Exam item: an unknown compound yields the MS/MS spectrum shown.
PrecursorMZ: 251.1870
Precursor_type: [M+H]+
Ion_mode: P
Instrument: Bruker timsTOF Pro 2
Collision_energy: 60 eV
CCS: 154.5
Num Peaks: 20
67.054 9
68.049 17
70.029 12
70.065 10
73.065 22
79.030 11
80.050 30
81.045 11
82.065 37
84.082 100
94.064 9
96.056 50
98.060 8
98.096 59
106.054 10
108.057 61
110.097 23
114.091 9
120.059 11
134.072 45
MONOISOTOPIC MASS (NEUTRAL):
250.1794
Determine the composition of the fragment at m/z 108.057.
C5H6N3+
Formula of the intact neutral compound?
C13H22N4O
Which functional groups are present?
alcohol; tertiary amine; aniline nitrogen; piperidine
Annotation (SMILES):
CCC(O)CN1CCC(Nc2cccnn2)CC1
